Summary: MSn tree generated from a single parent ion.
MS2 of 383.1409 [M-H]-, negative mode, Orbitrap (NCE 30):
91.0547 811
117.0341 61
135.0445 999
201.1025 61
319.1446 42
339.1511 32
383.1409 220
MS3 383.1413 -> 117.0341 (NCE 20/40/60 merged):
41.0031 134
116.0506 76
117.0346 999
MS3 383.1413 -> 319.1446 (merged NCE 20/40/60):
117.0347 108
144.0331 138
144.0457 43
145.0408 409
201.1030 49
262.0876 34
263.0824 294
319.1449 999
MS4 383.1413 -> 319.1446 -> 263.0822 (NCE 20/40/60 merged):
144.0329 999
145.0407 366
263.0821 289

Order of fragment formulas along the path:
C21H20FN2O4- -(C13H15FN2O3)-> C8H5O-
C21H20FN2O4- -(CHFO2)-> C20H19N2O2- -(C4H8)-> C16H11N2O2-
{"formula": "C21H21FN2O4", "smiles": "O=C(Cc1cccc(C(=O)O)c1)NC1CCN(C(=O)c2ccccc2F)CC1"}
